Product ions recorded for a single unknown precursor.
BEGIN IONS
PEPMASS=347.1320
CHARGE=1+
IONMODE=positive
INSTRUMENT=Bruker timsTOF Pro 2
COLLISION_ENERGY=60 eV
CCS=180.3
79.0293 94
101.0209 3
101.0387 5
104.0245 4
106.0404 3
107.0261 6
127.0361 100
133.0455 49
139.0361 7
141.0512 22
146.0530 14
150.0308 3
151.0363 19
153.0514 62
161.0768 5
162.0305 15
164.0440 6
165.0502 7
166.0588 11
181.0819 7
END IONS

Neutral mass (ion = [M+H]+): 347.1320 - 1.0073 = 346.1247 Da.
Taking C17H16F2N4O2 from the 81 candidates at 10 ppm (+1.7 ppm error, RDBE 11).
The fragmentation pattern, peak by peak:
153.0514 C9H7F2+, loss of C8H10N4O2
151.0363 C9H5F2+, loss of C8H12N4O2
141.0512 C8H7F2+, loss of C9H10N4O2
127.0361 C7H5F2+, loss of C10H12N4O2
79.0293 C4H3N2+, loss of C13H14F2N2O2
Cleaved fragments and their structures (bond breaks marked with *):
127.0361 *C(*)c1ccc(F)c(F)c1
79.0293 *c1nccnc1*
Annotation: NC(=O)c1nccnc1C(=O)N1CCC(c2ccc(F)c(F)c2)CC1, C17H16F2N4O2
